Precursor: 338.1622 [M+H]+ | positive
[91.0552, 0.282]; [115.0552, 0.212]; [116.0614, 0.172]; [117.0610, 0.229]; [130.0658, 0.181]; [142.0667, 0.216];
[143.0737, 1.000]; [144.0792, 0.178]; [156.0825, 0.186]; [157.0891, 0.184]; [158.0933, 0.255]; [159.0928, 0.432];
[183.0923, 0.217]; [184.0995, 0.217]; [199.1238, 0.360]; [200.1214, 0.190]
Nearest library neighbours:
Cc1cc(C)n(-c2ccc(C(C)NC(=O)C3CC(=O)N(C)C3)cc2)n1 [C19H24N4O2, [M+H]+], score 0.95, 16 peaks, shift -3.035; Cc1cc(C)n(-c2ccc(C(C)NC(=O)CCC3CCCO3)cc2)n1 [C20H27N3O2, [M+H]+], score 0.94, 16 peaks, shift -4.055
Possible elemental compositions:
C10H23F4N5OS (-3.0 ppm), C18H19N5O2 (+3.1 ppm), C13H25FN3O4P (-5.2 ppm), C13H20ClN9 (+5.6 ppm), C14H25ClFN3O3 (-5.7 ppm); 35 CHNOPSFCl formulas within 10 ppm
Give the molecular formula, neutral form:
C18H19N5O2
Do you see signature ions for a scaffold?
91.0552 = benzyl/tropylium
Tentative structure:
Cc1cc(C)n(-c2ccc(C(C)NC(=O)c3c[nH]c(=O)cn3)cc2)n1
Instrument:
Bruker timsTOF Pro 2
Collision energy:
60 eV
CCS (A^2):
191.6
